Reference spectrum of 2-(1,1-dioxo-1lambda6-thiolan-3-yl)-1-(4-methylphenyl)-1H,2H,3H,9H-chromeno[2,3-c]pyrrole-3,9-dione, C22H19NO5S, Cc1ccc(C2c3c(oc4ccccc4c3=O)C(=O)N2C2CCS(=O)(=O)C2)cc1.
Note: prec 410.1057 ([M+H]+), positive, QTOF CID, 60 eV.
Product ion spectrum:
117.070; 93 C9H9+ | 121.029; 368 | 129.070; 121 C10H9+ | 144.081; 79 C10H10N+ | 172.040; 622 C10H6NO2+ | 178.078; 103 | 200.034; 999 C11H6NO3+ | 226.050; 68 C13H8NO3+ | 234.067; 127 C16H10O2+ | 247.076; 111 C17H11O2+ | 248.078; 121
CCS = 194.6
